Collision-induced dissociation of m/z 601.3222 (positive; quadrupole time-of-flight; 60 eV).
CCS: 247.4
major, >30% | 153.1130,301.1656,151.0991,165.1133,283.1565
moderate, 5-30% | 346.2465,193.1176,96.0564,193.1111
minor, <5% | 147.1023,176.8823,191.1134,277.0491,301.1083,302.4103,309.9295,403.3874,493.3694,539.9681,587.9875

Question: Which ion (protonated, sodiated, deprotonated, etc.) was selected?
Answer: [2M+H]+
Question: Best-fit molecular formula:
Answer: C16H20N4O2
Question: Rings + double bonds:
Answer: 9
Question: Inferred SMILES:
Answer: Cc1ccc(OCC(=O)N2CCC(c3nnc[nH]3)CC2)cc1
